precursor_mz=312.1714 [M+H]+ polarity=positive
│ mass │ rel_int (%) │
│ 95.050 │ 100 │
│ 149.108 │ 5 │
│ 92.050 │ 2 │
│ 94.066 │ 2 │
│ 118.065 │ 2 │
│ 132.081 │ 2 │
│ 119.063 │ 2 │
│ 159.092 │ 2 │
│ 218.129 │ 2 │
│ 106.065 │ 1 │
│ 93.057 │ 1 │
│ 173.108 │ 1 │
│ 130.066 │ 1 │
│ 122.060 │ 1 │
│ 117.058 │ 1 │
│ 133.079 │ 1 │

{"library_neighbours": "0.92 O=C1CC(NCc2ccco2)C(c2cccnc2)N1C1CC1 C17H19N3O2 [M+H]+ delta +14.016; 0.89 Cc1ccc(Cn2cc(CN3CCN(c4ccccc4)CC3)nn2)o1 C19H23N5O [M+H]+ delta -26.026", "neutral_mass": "311.1634", "candidate_formulas": "C18H21N3O2 (+2.4 ppm), C17H26ClNO2 (-3.5 ppm), C10H26ClN7S (-5.7 ppm), C13H27FNO4P (-6.6 ppm); 24 CHNOPSFCl formulas within 10 ppm", "formula": "C18H21N3O2", "precursor_ion": "C18H22N3O2+", "smiles": "Cc1ccc(CNC2CC(=O)N(C3CC3)C2c2cccnc2)o1", "instrument": "Bruker timsTOF Pro 2", "collision_energy": "40 eV", "ccs": "176.3"}
